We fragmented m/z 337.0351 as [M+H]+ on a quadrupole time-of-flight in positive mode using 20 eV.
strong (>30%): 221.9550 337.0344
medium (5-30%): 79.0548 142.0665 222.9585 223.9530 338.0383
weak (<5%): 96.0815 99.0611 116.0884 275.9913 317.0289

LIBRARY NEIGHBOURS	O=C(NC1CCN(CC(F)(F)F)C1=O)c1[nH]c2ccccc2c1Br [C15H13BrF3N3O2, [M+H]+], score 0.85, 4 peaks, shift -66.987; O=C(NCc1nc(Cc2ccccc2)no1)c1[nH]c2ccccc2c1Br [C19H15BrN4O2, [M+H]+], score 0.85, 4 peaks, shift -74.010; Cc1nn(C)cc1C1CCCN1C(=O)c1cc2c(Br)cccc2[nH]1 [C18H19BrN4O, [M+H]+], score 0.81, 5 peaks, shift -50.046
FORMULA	C15H14BrFN2O
PRECURSOR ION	C15H15BrFN2O+
FRAGMENTS	317.0289 C15H14BrN2O+, 221.9550 C9H5BrNO+, 142.0665 C7H9FNO+, 96.0815 C6H10N+, 79.0548 C6H7+
GROUPS	amide, benzene ring, indole, aryl bromide
SMILES	O=C(c1cc2ccc(Br)cc2[nH]1)N1CC(F)(C2CC2)C1
